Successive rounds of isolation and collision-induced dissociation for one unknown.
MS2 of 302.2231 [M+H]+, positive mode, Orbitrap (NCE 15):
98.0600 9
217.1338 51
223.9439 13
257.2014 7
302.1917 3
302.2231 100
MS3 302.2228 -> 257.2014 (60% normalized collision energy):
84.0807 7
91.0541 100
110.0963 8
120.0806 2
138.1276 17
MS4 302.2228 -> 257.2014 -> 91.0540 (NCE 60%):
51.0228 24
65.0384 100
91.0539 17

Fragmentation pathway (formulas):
C18H28N3O+ -(CH3NO)-> C17H25N2+ -(C10H18N2)-> C7H7+
Predicted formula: C18H27N3O. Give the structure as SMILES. NC(=O)C1(N2CCCCC2)CCN(Cc2ccccc2)CC1.
